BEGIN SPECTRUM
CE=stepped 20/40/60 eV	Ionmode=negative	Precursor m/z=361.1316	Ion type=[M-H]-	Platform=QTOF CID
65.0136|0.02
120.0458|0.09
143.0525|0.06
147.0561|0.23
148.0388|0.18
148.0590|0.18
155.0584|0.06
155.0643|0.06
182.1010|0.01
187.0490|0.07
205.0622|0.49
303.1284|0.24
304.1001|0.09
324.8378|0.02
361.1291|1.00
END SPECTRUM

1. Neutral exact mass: 362.1379
2. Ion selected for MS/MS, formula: C20H17N4O3-
3. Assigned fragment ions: 205.0622 C10H9N2O3-; 148.0388 C8H6NO2-; 120.0458 C7H6NO-
4. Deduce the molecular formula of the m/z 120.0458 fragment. C7H6NO-
5. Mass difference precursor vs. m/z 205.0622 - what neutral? C10H8N2
6. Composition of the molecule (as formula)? C20H18N4O3
7. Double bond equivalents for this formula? 14
8. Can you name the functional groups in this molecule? amide, benzene ring
9. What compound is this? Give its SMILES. NC(=O)COc1cccc(CNC(=O)c2cnnc(-c3ccccc3)c2)c1
